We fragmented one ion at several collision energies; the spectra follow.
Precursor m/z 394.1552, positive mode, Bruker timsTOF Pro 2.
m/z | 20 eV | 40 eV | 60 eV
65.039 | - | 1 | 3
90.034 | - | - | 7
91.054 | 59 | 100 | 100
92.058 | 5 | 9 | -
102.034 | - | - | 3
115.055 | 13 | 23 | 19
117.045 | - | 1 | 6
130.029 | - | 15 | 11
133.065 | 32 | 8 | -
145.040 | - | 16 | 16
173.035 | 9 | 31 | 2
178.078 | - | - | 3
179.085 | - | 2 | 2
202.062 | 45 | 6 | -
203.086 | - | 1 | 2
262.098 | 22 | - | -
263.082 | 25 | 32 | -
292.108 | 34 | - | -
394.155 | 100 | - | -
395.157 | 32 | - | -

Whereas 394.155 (C25H20N3O2+) is the most intense fragment under gentle conditions, 91.054 (C7H7+) prevails under harsh ones.
Question: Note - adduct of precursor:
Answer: [M+H]+
Question: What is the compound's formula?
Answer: C25H19N3O2
Question: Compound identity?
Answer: 3-benzyl-4-oxo-N-(3-phenylprop-2-yn-1-yl)-3,4-dihydrophthalazine-1-carboxamide
Question: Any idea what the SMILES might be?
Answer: O=C(NCC#Cc1ccccc1)c1nn(Cc2ccccc2)c(=O)c2ccccc12
